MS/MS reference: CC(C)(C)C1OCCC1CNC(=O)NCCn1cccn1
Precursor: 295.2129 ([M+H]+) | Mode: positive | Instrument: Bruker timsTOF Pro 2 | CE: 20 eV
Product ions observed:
strong (>30%): 112.0878 [C5H10N3+] 138.0672 [C6H8N3O+] 158.1548 [C9H20NO+] 227.1757 [C12H23N2O2+]
medium (5-30%): 295.2133 [C15H27N4O2+]
weak (<5%): 95.0614 [C5H7N2+] 184.1343 [C10H18NO2+]
